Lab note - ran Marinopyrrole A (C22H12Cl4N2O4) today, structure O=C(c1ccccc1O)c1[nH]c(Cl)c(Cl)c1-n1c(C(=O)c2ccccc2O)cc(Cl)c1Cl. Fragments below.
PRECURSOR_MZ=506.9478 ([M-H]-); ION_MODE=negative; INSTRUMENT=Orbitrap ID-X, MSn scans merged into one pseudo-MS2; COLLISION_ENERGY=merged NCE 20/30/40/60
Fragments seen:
Peak m/z,height,assignment
93.035,0.046,C6H5O-
133.957,0.047,C4H2Cl2N-
194.952,0.036,
266.905,0.499,C8H3Cl4N2-
271.967,0.045,
286.977,0.089,
307.943,0.247,
350.949,0.886,
368.915,0.034,C15H5Cl4N2O-
386.925,0.262,C15H7Cl4N2O2-
470.970,0.195,C22H10Cl3N2O4-
506.947,1.000,C22H11Cl4N2O4-
